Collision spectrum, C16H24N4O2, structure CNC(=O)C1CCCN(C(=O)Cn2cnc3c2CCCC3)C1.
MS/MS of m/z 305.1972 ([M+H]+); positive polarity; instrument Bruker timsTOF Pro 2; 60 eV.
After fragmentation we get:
mz,intensity,formula
82.066,24,C5H8N+
84.082,37,C5H10N+
96.081,14,C6H10N+
107.061,23,C6H7N2+
108.069,11,C6H8N2+
109.076,9,C6H9N2+
110.061,14,C6H8NO+
112.077,55,C6H10NO+
123.092,13,C7H11N2+
135.093,100,C8H11N2+
155.119,20,C8H15N2O+
163.087,31,C9H11N2O+
CCS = 173.1
